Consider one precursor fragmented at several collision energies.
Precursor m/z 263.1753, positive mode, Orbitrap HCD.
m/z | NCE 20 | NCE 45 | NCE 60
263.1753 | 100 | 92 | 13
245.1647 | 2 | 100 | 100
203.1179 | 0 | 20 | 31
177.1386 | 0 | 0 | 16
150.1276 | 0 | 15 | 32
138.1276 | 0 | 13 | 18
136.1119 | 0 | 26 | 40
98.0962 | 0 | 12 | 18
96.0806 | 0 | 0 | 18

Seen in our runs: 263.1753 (C15H23N2O2+) tops the low-energy scan, 245.1647 (C15H21N2O+) tops the high-energy scan.
- Ion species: [M+H]+
- Give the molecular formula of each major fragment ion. 245.1647 C15H21N2O+, 203.1179 C12H15N2O+, 177.1386 C11H17N2+, 150.1276 C10H16N+, 138.1276 C9H16N+, 136.1119 C9H14N+, 98.0962 C6H12N+, 96.0806 C6H10N+
- Which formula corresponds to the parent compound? C15H22N2O2
- Compound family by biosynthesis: Alkaloids > Lysine alkaloids
- Which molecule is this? Oxysophocarpine
- Enter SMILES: O=C1C=CCC2C3CCC[N+]4([O-])CCCC(CN12)C34
